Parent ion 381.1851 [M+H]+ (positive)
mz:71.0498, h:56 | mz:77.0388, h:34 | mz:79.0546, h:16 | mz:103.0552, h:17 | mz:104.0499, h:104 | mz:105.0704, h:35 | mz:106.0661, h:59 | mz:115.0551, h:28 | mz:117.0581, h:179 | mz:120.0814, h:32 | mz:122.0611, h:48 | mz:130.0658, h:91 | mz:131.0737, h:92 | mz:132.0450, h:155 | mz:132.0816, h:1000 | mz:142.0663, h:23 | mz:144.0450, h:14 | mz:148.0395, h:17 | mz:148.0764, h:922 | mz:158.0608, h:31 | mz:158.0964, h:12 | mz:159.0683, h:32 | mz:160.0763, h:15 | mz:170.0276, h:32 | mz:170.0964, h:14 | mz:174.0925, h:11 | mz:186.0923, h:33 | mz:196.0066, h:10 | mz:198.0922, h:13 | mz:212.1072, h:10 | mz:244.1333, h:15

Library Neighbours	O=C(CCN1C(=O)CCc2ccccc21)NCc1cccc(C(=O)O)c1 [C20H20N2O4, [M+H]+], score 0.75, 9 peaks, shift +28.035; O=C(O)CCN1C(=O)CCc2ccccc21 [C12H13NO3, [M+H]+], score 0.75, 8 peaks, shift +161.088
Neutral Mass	380.1770
Candidate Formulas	C11H28Cl2F2N8 (-1.0 ppm), C21H30Cl2N2 (-2.1 ppm), C19H28N2O4S (+2.2 ppm), C24H25FO3 (-2.5 ppm), C12H22F6N6O (+5.0 ppm); 78 CHNOPSFCl formulas within 10 ppm
Formula	C19H28N2O4S
Fragments	148.0764 C9H10NO+, 132.0816 C9H10N+, 104.0499 C7H6N+
Smiles	CCN(CC)S(=O)(=O)c1ccc2c(c1)CCCN2C(=O)CC1CCCO1
Instrument	Bruker timsTOF Pro 2
Collision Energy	60 eV
Ccs	196.9
